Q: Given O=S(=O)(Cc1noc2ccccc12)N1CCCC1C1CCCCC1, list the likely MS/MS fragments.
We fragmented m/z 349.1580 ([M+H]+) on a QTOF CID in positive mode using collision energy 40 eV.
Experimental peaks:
Large	132.045 [C8H6NO+]
Medium	77.040 [C6H5+] 81.071 [C6H9+] 95.087 [C7H11+] 102.035 [C7H4N+] 104.050 [C7H6N+] 105.034 110.098 [C7H12N+]
Small	79.056 [C6H7+] 93.071 [C7H9+] 120.045 [C7H6NO+] 152.144 [C10H18N+]
Ion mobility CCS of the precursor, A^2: 177.9
